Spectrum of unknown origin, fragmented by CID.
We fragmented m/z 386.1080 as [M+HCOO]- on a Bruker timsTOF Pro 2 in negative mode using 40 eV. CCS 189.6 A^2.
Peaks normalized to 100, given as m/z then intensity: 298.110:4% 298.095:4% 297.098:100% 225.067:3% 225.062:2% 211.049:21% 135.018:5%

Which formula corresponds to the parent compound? C14H14F3N5O2
Structure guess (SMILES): NC(=O)NCC(=O)NCc1ccc(-n2ccc(C(F)(F)F)n2)cc1
Chemical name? 2-(carbamoylamino)-N-({4-[3-(trifluoromethyl)-1H-pyrazol-1-yl]phenyl}methyl)acetamide
